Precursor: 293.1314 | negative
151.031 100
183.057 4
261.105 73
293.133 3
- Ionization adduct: [M-H]-
- Exact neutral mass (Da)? 294.1380
- Candidate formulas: C15H19FN2O3 (+2.4 ppm), C12H23FN2O3S (-9.1 ppm), C13H19ClN6 (+9.2 ppm); 26 CHNOPSFCl formulas within 10 ppm
- So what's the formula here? C15H19FN2O3
- Name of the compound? methyl N-(5-cyclohexaneamido-2-fluorophenyl)carbamate
- Report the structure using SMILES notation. C(=O)(Nc1cc(NC(=O)C2CCCCC2)ccc1F)OC
- Instrument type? Bruker timsTOF Pro 2
- Energy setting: 40 eV
- CCS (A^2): 175.0
